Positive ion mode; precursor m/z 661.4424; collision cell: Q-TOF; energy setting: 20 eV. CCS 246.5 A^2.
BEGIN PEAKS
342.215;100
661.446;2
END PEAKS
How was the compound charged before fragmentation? [2M+Na]+
Enter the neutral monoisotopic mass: 319.2260
Elemental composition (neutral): C18H29N3O2
